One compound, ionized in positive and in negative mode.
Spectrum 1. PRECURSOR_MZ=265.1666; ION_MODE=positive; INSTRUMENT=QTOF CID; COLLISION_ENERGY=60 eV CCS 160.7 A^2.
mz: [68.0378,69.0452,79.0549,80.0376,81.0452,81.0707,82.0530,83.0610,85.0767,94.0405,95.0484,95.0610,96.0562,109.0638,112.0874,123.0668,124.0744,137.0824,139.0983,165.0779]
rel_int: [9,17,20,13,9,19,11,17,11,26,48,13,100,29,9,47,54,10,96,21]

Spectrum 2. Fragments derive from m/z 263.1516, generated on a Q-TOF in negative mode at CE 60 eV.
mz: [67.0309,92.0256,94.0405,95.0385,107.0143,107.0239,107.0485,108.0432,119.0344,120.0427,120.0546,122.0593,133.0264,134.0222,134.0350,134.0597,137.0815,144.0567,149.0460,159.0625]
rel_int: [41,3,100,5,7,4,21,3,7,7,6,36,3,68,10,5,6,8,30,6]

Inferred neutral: 264.1593 from 265.1666 as [M+H]+; 264.1589 from 263.1516 as [M-H]-
{"formula": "C13H20N4O2", "fragments": "from the [M-H]- precursor, 149.0460 C6H5N4O-, 134.0350 C6H4N3O-, 122.0593 C7H8NO-, 107.0485 C7H7O-, 94.0405 C4H4N3-", "smiles": "CN(C)c1ncncc1NC(=O)C1CCCOCC1"}
